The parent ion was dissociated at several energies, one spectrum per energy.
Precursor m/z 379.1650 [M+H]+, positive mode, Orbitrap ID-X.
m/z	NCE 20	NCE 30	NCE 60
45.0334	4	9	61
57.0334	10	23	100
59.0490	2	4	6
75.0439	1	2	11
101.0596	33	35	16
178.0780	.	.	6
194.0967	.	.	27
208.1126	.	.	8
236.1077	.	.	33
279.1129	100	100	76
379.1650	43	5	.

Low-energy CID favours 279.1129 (C17H15N2O2+), whereas high-energy CID favours 57.0334 (C3H5O+).
1. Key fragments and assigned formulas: 279.1129 C17H15N2O2+, 101.0596 C5H9O2+, 75.0439 C3H7O2+, 57.0334 C3H5O+, 45.0334 C2H5O+
2. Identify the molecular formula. C22H22N2O4
3. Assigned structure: O=c1nc(OCC2COCCO2)cc2n1CCc1cc(C#CC3CC3)ccc1-2
